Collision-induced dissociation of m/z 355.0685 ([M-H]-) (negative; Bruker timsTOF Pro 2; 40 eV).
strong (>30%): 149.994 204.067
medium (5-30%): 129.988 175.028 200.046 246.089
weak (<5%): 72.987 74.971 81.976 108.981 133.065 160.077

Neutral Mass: 356.0755
Precursor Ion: C14H13F2N4O3S-
Fragments: 204.067 C11H10NO3-; 129.988 C3HFN3S-
Formula: C14H14F2N4O3S
Rdbe: 9
Groups: amide; benzene ring
Smiles: CCOc1ccccc1C(=O)NCC(=O)Nc1nnc(C(F)F)s1
